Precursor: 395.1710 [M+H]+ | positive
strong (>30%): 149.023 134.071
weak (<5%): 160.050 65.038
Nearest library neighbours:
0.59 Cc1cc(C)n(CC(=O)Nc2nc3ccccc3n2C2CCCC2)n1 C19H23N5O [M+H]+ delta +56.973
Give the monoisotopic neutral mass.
394.1641
Composition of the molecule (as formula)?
C21H22N4O4
Structural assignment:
CCC(C)C(NC(=O)c1ccc2c(c1)OCO2)C(=O)Nc1nc2ccccc2[nH]1
Q: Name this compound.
N-(1H-1,3-BENZODIAZOL-2-YL)-2-[(2H-1,3-BENZODIOXOL-5-YL)FORMAMIDO]-3-METHYLPENTANAMIDE
Instrument:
Orbitrap ID-X
Energy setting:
60% (normalized)
